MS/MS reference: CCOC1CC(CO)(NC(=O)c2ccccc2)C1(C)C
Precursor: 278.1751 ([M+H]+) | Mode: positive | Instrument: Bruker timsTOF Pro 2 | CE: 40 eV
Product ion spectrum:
m/z 77.039 = 39, 83.086 = 2, 91.055 = 3, 93.070 = 7, 94.065 = 2, 95.073 = 6, 105.034 = 100, 110.097 = 5, 111.081 = 5, 122.061 = 5
Collision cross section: 163.8
